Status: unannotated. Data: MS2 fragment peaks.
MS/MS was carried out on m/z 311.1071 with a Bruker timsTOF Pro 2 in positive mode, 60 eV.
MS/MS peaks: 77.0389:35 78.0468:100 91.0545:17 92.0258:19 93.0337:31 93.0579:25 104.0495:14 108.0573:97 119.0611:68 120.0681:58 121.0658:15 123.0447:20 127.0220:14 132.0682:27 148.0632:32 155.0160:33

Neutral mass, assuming [M+H]+: 311.1071 - 1.0073 = 310.0998 Da.
56 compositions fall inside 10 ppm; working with C14H18N2O4S (+3.5 ppm; RDBE 7).
Annotated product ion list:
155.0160 C7H7O2S+, loss of C7H12N2O2
120.0681 C7H8N2+, loss of C7H11O4S
119.0611 C7H7N2+, loss of C7H12O4S
108.0573 C7H8O+, loss of C7H11N2O3S
93.0337 C6H5O+, loss of C8H14N2O3S
78.0468 C6H6+, loss of C8H13N2O4S
77.0389 C6H5+, loss of C8H14N2O4S; phenyl
Explained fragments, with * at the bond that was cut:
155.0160 *CS(=O)(=O)c1ccc(*)cc1
108.0573 *c1ccc(OC)cc1
93.0337 *Oc1ccc(*)cc1
78.0468 *c1ccc(*)cc1
Hit: 5-tert-butyl-3-[(4-methoxybenzenesulfonyl)methyl]-1,2,4-oxadiazole, C14H18N2O4S, o1nc(CS(=O)(=O)c2ccc(OC)cc2)nc1C(C)(C)C
